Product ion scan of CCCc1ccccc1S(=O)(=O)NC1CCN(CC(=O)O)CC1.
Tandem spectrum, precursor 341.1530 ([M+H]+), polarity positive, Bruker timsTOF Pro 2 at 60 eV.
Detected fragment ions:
68.049;19[C4H6N+] 82.066;28[C5H8N+] 83.073;37[C5H9N+] 86.061;26[C4H8NO+] 88.040;21[C3H6NO2+] 91.054;86[C7H7+] 96.081;100[C6H10N+] 114.056;41[C5H8NO2+]
CCS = 179.1
